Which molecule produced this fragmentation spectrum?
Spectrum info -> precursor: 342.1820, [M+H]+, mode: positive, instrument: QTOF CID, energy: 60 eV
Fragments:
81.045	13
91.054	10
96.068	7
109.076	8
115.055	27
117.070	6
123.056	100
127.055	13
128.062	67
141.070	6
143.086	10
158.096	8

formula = C19H23N3O3
smiles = COC(=O)C1(c2ccccc2)CCN(C(=O)c2cc(C)nn2C)CC1
name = methyl 1-(1,3-dimethyl-1H-pyrazole-5-carbonyl)-4-phenylpiperidine-4-carboxylate
